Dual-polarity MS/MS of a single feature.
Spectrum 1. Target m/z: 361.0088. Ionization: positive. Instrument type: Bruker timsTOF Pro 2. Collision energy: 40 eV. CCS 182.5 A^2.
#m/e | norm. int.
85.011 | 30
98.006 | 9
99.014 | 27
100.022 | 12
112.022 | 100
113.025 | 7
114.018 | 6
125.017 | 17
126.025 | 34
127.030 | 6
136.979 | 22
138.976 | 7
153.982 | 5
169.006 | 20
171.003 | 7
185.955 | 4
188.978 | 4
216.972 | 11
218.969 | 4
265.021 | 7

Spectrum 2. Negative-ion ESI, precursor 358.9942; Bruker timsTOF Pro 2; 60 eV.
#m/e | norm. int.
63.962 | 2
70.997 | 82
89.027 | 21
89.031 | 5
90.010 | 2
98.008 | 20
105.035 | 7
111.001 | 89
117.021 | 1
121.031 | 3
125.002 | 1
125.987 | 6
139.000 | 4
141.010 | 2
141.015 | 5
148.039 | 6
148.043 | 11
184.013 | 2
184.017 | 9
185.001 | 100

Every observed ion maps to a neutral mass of 360.0015 from 361.0088 as [M+H]+, 360.0015 from 358.9942 as [M-H]-.
Formula: C13H13ClN2O4S2
Fragments: from the [M-H]- precursor, 121.031 C7H5O2-; 111.001 C6H4Cl-; 105.035 C7H5O-; 98.008 C4H4NS-
Smiles: COC(=O)c1ccc(S(=O)(=O)NCCc2cscn2)cc1Cl
Name: methyl 2-chloro-4-{[2-(1,3-thiazol-4-yl)ethyl]sulfamoyl}benzoate
